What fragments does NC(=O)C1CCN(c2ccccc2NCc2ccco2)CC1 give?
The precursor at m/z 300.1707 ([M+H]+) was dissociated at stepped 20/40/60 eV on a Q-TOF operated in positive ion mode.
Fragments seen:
81.034 580 C5H5O+
86.061 83 C4H8NO+
119.061 422 C7H7N2+
133.076 346 C8H9N2+
147.092 147 C9H11N2+
173.108 117 C11H13N2+
204.114 87 C11H14N3O+
218.129 214 C12H16N3O+
219.137 999
283.144 128 C17H19N2O2+
300.171 349 C17H22N3O2+
